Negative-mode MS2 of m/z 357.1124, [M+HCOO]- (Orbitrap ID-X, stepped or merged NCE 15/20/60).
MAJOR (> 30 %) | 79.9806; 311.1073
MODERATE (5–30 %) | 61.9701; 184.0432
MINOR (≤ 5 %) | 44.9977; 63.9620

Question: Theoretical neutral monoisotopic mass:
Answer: 312.1144
Question: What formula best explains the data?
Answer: C14H20N2O4S
Question: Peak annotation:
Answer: 311.1073 C14H19N2O4S-, 184.0432 C8H10NO2S-, 79.9806 H2NO2S-, 61.9701 NOS-
Question: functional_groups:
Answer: amide; sulfonamide; benzene ring
Question: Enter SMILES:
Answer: Cc1cc(S(N)(=O)=O)cc(C(=O)NCC2CCCO2)c1C
